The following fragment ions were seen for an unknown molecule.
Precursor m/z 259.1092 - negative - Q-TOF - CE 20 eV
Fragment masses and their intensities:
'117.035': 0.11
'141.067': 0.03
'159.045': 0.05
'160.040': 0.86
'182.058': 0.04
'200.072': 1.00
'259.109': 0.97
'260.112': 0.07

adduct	[M-H]-
formula	C14H16N2O3
smiles	CC(C)(CC(N)=O)NC(=O)c1coc2ccccc12
